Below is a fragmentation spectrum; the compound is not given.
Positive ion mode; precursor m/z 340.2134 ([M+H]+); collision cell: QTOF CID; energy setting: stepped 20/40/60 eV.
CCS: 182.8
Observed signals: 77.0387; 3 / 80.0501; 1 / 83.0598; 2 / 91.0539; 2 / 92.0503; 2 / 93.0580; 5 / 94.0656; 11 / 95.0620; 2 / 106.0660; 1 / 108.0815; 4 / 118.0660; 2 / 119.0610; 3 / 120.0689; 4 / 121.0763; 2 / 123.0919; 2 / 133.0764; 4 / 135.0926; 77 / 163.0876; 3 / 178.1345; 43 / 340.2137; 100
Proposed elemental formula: C19H25N5O
Best-matching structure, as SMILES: n1cc2c(n1C)CC(C(=O)N1CCN(c3cnccc3C)CC1)CC2
